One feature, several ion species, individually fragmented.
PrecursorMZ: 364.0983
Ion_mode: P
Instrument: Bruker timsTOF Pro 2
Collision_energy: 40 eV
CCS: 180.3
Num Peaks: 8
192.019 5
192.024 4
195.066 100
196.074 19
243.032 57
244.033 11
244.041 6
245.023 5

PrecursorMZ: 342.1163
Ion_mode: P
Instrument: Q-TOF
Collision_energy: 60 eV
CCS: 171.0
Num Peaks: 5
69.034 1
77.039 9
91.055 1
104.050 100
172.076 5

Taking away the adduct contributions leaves 341.1091 from 364.0983 as [M+Na]+; 341.1090 from 342.1163 as [M+H]+.
{"formula": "C19H19NO3S", "fragments": "from the [M+Na]+ precursor, 244.041 C11H11NNaO2S+; 243.032 C11H10NNaO2S+; 196.074 C11H11NNaO+; 195.066 C11H10NNaO+", "smiles": "COc1cccc(CS(=O)Cc2nc(-c3ccccc3)oc2C)c1"}
